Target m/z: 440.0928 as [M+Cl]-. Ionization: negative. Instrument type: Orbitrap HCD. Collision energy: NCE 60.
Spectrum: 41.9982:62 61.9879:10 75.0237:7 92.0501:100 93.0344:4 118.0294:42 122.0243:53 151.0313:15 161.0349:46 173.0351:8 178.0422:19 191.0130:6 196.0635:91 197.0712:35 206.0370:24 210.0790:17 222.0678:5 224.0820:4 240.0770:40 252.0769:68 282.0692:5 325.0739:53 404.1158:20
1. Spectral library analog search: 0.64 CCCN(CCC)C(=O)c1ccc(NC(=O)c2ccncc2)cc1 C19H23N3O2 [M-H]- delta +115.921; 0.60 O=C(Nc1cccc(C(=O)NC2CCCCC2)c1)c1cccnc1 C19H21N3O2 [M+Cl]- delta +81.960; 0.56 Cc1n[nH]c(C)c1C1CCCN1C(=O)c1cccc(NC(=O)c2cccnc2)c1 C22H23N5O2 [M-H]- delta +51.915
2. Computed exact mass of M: 405.1244
3. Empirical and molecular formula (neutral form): C23H20ClN3O2
4. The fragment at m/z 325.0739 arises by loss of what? C5H6ClN
5. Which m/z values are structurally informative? 41.9982 = cyanate
6. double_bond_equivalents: 15
7. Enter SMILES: O=C(NCC1(c2ccc(Cl)cc2)CC1)c1ccc(NC(=O)c2ccncc2)cc1
